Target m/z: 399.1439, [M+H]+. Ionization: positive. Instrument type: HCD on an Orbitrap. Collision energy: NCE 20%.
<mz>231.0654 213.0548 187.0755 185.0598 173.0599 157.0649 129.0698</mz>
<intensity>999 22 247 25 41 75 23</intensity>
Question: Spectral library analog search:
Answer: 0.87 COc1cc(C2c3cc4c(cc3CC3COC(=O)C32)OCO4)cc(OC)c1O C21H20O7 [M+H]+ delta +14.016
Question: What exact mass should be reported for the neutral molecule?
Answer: 398.1366
Question: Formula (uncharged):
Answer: C22H22O7
Question: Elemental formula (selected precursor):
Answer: C22H23O7+
Question: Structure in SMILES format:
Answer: COc1cc(C2c3cc4c(cc3CC3COC(=O)C32)OCO4)cc(OC)c1OC
Question: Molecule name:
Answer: Deoxypodophyllotoxin
Question: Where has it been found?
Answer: Anthriscus sylvestris, Podophyllum peltatum, Sinopodophyllum hexandrum and others
